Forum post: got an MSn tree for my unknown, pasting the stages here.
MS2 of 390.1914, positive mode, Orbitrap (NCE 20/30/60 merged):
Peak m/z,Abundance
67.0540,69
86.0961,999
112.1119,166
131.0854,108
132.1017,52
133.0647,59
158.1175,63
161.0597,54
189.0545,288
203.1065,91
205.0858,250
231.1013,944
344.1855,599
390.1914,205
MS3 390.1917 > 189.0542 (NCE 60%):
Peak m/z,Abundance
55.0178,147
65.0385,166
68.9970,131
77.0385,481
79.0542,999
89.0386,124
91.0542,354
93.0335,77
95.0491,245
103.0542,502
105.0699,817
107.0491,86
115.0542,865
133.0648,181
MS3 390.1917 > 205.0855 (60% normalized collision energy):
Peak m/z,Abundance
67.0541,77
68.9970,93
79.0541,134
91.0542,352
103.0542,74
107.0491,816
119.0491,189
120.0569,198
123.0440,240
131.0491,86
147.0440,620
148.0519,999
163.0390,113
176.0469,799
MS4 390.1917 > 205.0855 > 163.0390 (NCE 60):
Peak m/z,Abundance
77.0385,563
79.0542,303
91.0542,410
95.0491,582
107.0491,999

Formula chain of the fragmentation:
C21H28NO6+ -(C10H19NO3)-> C11H9O3+
C21H28NO6+ -(C9H15NO3)-> C12H13O3+ -(C3H6)-> C9H7O3+
Question: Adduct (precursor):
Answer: [M+H]+
Question: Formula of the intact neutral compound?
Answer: C21H27NO6
Question: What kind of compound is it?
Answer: Carboxylic acids and derivatives
Question: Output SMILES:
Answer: CCCc1cc(=O)oc2cc(OC(C)C(=O)NC(CC(C)C)C(=O)O)ccc12
